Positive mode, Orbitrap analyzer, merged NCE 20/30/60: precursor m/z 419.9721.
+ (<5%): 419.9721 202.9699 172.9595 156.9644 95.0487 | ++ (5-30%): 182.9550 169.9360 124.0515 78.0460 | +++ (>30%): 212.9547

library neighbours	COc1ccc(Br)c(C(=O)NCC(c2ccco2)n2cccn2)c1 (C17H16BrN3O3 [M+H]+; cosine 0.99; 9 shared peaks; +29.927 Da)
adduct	[M+H-H2O]+
formula	C18H16BrNO3S2
smiles	COc1ccc(Br)c(C(=O)NCC(O)(c2ccsc2)c2cccs2)c1
